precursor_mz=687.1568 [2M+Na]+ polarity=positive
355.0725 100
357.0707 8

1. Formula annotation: C16H16N2O4S
2. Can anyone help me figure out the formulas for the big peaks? 355.0725 C16H16N2NaO4S+
3. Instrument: Bruker timsTOF Pro 2
4. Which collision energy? 40 eV
5. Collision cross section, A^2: 242.3
